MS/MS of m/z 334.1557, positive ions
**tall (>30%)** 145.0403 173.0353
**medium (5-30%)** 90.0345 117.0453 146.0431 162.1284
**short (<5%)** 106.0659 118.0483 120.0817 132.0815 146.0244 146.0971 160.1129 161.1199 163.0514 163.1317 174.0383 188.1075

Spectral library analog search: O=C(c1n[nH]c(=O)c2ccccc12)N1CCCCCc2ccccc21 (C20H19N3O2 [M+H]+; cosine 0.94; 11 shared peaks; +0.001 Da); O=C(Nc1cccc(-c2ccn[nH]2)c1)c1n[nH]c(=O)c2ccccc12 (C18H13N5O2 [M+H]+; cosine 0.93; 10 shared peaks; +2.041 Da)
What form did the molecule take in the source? [M+H]+
Computed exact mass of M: 333.1477
From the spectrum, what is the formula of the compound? C20H19N3O2
Which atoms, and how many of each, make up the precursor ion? C20H20N3O2+
Which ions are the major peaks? 173.0353 C9H5N2O2+, 162.1284 C11H16N+, 145.0403 C8H5N2O+, 120.0817 C8H10N+, 117.0453 C7H5N2+, 90.0345 C6H4N+
Assigned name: 4-(5-methyl-2,3,4,5-tetrahydro-1H-1-benzazepine-1-carbonyl)-1,2-dihydrophthalazin-1-one
Structure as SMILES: CC1CCCN(C(=O)c2n[nH]c(=O)c3ccccc23)c2ccccc21
Instrument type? Bruker timsTOF Pro 2
Collision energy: 40 eV
CCS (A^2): 173.4
